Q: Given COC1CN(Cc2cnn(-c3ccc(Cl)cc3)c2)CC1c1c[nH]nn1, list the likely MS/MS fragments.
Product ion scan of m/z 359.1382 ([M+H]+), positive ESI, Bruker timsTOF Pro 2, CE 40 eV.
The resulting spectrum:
m/z 155.0609 246 (C10H7N2+) / 162.0110 52 (C9H5ClN+) / 164.0268 66 / 191.0378 1000 (C10H8ClN2+)
Collision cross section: 191.7
